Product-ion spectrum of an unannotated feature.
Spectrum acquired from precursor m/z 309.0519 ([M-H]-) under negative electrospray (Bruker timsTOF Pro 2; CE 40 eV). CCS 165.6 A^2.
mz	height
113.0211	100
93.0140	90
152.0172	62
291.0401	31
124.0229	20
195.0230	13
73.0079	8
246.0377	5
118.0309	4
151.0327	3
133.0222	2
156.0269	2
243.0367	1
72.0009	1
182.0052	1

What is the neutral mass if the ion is [M-H]-? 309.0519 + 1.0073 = 310.0592 Da.
Considering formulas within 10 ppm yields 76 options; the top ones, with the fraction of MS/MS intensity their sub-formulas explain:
C8H12ClFN6O4 -0.3 ppm, 100%
C14H12F2N2O2S +1.4 ppm, 100%
C9H10N8O3S -1.6 ppm, 100%
C11H10F4N2O4 +4.9 ppm, 100%
Tied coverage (C14H12F2N2O2S / C9H10N8O3S). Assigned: C14H12F2N2O2S | +1.4 ppm | RDBE 9
Working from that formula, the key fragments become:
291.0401 C14H9F2N2OS-, loss of water (H2O)
195.0230 C8H7N2O2S-, loss of C6H4F2
152.0172 C7H6NOS-, loss of C7H5F2NO
124.0229 C6H6NS-, loss of C8H5F2NO2
113.0211 C6H3F2-, loss of C8H8N2O2S
93.0140 C6H2F-, loss of C8H9FN2O2S
73.0079 C6H-, loss of C8H10F2N2O2S
Bond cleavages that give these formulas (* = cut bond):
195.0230 *C(=O)Nc1sc(C)c(C)c1C(N)=O
152.0172 *c1sc(C)c(C)c1C(N)=O
124.0229 *Nc1sc(C)c(C)c1*
113.0211 *c1cc(F)ccc1F
Best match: Cc1sc(NC(=O)c2cc(F)ccc2F)c(C(N)=O)c1C [C14H12F2N2O2S]
